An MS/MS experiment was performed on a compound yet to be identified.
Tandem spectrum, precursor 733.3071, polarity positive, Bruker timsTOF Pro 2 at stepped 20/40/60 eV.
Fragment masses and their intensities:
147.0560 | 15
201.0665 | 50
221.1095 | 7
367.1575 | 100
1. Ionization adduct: [2M+H]+
2. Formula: C20H19FN4O2
3. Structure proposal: c12ccccc1c(=O)n(CCC(=O)Nc1ccc3c(c1F)CCNC3)cn2
4. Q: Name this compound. N-(5-fluoro-1,2,3,4-tetrahydroisoquinolin-6-yl)-3-(4-oxo-3,4-dihydroquinazolin-3-yl)propanamide
